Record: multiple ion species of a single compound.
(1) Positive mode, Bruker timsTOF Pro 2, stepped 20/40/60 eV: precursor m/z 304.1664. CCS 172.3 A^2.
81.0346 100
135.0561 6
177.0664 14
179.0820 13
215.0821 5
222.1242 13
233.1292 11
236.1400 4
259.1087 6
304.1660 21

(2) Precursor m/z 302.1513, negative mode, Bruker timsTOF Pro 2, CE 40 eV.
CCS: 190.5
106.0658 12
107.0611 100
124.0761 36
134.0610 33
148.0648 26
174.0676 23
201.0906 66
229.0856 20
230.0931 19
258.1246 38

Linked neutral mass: 303.1591 from 304.1664 as [M+H]+, 303.1586 from 302.1513 as [M-H]-
- Empirical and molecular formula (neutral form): C16H21N3O3
- Fragment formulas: from the [M-H]- precursor, 258.1246 C14H16N3O2-; 148.0648 C8H8N2O-; 134.0610 C8H8NO-; 124.0761 C7H10NO-; 107.0611 C6H7N2-
- Translate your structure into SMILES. CCN(Cc1ccoc1)C(=O)c1n[nH]c2c1CC(C)OC2C
